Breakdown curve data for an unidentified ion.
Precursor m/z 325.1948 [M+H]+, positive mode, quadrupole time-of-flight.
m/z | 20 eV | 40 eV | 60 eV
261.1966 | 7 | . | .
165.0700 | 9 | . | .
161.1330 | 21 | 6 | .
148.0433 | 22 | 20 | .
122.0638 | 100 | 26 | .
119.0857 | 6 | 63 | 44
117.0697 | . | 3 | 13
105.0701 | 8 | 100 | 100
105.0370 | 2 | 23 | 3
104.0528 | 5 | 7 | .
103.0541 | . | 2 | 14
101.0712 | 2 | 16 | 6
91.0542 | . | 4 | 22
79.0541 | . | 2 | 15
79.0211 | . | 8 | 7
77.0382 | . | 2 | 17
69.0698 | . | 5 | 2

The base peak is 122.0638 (C4H12NOS+) when the collision energy is low and 105.0701 (C8H9+) when it is high.
What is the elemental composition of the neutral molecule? C17H28N2O2S. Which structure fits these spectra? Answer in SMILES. CC(CS(C)=O)NC(=O)NC(c1cccc(C)c1)C(C)(C)C.
